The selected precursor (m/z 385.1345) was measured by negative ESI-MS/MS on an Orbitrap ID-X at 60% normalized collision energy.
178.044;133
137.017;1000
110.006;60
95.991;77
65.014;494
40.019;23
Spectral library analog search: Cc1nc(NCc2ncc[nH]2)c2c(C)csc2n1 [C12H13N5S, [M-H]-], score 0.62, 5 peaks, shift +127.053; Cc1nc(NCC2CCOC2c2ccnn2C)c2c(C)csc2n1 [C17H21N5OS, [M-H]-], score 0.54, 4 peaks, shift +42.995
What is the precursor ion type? [M+HCOO]-
What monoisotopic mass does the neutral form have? 340.1358
Formula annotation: C18H20N4OS
SMILES: c1ccccc1CCCNC(=O)c1cc(-c2sc(C)nc2C)[nH]n1
Give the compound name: 3-(2,4-dimethylthiazol-5-yl)-N-(3-phenylpropyl)-1H-pyrazole-5-carboxamide
